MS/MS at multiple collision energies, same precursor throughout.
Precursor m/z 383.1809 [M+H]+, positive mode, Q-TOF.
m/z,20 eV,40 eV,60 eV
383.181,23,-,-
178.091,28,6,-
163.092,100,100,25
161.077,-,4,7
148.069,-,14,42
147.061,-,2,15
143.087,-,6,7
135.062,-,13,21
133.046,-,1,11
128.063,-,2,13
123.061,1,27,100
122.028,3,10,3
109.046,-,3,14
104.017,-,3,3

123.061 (C8H8F+) becomes the base peak at high energy, while 163.092 (C11H12F+) holds that role at low energy.
Fragments	178.091 C7H16NO2S+, 163.092 C11H12F+, 148.069 C10H9F+, 147.061 C10H8F+, 135.062 C9H8F+, 133.046 C9H6F+, 123.061 C8H8F+, 122.028 C3H8NO2S+
Formula	C19H27FN2O3S
Smiles	Cc1cc(C(NC(=O)N2CCC(C)(C)S(=O)(=O)CC2)C2CC2)ccc1F
